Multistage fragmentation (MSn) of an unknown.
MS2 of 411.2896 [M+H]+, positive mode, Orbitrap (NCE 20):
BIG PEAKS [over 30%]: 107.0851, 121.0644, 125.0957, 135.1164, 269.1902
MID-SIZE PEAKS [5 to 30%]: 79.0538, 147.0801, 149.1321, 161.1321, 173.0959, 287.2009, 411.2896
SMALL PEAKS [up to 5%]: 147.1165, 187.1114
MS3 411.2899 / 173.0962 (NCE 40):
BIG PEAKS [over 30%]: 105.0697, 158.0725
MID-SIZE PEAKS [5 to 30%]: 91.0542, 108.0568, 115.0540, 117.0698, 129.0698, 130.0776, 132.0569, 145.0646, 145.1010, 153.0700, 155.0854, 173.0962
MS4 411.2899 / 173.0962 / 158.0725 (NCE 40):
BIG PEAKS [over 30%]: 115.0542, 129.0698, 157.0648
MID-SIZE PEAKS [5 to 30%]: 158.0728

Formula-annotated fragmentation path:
C27H39O3+, minus C15H26O2 gives C12H13O+, minus CH3 gives C11H10O+
- Write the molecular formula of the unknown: C27H38O3
- Assign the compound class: Lipids and lipid-like molecules > Steroids and steroid derivatives > Steroid esters
- Suggested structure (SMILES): CC12C=CC(=O)C=C1CCC1C2CCC2(C)C(OC(=O)CCC3CCCC3)CCC12
- Compound: Boldenone Cypionate
